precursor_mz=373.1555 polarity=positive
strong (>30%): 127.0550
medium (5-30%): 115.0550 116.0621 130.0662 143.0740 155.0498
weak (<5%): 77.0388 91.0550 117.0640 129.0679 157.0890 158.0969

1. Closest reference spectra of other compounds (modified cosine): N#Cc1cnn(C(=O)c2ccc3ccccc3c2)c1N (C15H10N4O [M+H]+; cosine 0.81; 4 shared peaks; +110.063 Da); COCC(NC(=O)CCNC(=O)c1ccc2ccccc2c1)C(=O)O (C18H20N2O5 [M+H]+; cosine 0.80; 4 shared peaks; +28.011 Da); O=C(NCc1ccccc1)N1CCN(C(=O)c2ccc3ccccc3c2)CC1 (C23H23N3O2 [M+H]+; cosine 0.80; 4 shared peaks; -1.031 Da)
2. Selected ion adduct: [M+H]+
3. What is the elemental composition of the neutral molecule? C23H20N2O3
4. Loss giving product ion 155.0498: C12H14N2O2
5. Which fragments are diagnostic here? 91.0550 = benzyl/tropylium
6. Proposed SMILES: O=C(c1cccc2ccccc12)N1CCc2c(cccc2N2CCOC2=O)C1
7. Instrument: Bruker timsTOF Pro 2
8. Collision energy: 60 eV
9. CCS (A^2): 188.1
